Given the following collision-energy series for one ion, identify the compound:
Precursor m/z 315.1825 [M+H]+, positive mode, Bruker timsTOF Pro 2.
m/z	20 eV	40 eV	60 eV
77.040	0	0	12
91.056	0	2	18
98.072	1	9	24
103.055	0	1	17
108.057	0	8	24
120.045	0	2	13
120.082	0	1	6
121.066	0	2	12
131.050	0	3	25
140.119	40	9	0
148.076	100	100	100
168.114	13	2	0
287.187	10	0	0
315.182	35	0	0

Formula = C17H22N4O2
Smiles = Cc1cc(NC(=O)C2NCCOc3ccccc32)nn1C(C)C
Name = N-[5-methyl-1-(propan-2-yl)-1H-pyrazol-3-yl]-2,3,4,5-tetrahydro-1,4-benzoxazepine-5-carboxamide
